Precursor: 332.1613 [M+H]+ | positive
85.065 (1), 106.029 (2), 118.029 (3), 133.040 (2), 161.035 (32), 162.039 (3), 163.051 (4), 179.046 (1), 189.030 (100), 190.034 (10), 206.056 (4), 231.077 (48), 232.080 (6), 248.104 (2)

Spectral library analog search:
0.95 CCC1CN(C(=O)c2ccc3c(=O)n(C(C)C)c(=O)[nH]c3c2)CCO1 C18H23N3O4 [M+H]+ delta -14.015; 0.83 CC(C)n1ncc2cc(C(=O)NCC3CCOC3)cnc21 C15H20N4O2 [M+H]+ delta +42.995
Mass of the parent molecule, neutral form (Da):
331.1532
What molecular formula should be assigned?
C17H21N3O4
Assign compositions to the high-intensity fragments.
231.077 C12H11N2O3+, 206.056 C9H8N3O3+, 189.030 C9H5N2O3+, 163.051 C8H7N2O2+, 161.035 C8H5N2O2+
Detected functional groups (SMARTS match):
amide; benzene ring; pyrimidine
Report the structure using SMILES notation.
CC(C)n1c(=O)[nH]c2cc(C(=O)NCC3CCCO3)ccc2c1=O
Instrument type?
Bruker timsTOF Pro 2
CE:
40 eV
CCS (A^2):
186.6
